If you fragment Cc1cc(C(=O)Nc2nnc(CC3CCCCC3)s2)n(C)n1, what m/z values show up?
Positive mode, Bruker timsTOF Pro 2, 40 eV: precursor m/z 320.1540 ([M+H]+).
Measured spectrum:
Mz 123.0562 Int 100
Mz 224.0856 Int 33
Mz 97.0768 Int 28
Mz 142.0079 Int 8
Mz 320.1543 Int 5
Mz 83.0859 Int 3
Mz 226.0828 Int 2
Mz 124.1119 Int 2
